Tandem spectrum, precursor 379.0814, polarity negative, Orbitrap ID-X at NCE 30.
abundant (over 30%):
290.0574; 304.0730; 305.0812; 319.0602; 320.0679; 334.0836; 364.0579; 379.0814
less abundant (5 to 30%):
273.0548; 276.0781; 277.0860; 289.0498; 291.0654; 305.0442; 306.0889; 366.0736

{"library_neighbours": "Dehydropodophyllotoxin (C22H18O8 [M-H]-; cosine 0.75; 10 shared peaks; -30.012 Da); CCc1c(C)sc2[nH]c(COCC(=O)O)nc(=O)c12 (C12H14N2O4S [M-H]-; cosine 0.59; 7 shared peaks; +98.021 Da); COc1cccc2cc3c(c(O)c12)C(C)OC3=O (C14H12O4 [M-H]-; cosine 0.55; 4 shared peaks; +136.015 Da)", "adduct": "[M-H]-", "candidate_formulas": "C20H11F3N4O (+0.5 ppm), C9H23Cl2N6O4P (-2.3 ppm), C21H16O7 (-2.4 ppm), C11H20ClF3N4O3S (-2.6 ppm), C10H17F4N4O5P (+3.7 ppm); 87 CHNOPSFCl formulas within 5 ppm", "formula": "C21H16O7", "precursor_ion": "C21H15O7-", "fragments": "364.0579 C20H12O7-; 334.0836 C20H14O5-; 320.0679 C19H12O5-; 319.0602 C19H11O5-; 305.0812 C19H13O4-; 304.0730 C19H12O4-; 290.0574 C18H10O4-; 289.0498 C18H9O4-", "np_class": "Shikimates and Phenylpropanoids / Lignans / Arylnaphthalene and aryltetralin lignans", "name": "Diphyllin", "smiles": "c12ccc(-c3c4c(c(O)c5cc(OC)c(OC)cc35)COC4=O)cc1OCO2", "reported_from": "Cleistanthus collinus, Justicia procumbens and others"}
